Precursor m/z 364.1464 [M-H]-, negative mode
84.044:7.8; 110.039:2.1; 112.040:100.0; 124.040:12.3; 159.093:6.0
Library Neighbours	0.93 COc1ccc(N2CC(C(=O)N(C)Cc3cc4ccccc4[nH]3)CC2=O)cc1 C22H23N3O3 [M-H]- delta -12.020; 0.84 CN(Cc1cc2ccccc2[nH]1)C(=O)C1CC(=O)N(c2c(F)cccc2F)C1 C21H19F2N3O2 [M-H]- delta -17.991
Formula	C21H20FN3O2
Smiles	CN(Cc1cc2ccccc2[nH]1)C(=O)C1CC(=O)N(c2ccc(F)cc2)C1
Name	1-(4-fluorophenyl)-N-[(1H-indol-2-yl)methyl]-N-methyl-5-oxopyrrolidine-3-carboxamide
Instrument	Bruker timsTOF Pro 2
Collision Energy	40 eV
Ccs	209.0
